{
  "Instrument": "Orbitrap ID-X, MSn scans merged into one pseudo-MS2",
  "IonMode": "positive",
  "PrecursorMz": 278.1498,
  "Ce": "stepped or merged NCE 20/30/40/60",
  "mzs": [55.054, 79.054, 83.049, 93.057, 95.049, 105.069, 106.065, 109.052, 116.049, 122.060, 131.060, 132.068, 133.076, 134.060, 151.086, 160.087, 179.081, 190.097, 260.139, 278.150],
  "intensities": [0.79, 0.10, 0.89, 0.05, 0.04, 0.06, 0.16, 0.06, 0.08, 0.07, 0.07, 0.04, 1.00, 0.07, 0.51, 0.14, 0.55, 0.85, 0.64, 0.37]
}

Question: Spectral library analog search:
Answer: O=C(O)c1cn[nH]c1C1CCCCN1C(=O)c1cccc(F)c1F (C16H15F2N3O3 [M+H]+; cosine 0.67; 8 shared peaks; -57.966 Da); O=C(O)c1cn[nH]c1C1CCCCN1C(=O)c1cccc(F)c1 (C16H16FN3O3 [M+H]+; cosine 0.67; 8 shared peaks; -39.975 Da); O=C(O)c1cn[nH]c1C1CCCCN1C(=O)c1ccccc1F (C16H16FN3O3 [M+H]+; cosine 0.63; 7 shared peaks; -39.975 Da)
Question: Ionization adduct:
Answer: [M+H]+
Question: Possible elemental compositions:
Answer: C14H19N3O3 (-0.4 ppm), C9H20ClN7O (+2.7 ppm), C8H20N7O2P (+3.3 ppm); 6 CHNOPSFCl formulas within 5 ppm
Question: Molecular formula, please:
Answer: C14H19N3O3
Question: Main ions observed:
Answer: 260.139 C14H18N3O2+, 190.097 C10H12N3O+, 179.081 C9H11N2O2+, 160.087 C9H10N3+, 133.076 C8H9N2+, 106.065 C7H8N+, 83.049 C5H7O+, 55.054 C4H7+
Question: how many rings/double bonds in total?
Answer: 7
Question: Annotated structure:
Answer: CCC(CNC(=O)c1ccc2c(n1)CNCC2)C(=O)O
Question: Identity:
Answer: 2-{[(5,6,7,8-tetrahydro-1,7-naphthyridin-2-yl)formamido]methyl}butanoic acid
